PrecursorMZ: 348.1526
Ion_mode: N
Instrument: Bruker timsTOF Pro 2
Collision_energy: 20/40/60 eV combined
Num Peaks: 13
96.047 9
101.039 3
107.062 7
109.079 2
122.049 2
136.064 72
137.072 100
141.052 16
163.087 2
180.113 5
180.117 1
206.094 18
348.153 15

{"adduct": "[M-H]-", "formula": "C18H21F2N3O2", "smiles": "Cc1n[nH]c(C)c1C1COCCN1C(=O)Cc1cccc(C(F)F)c1"}
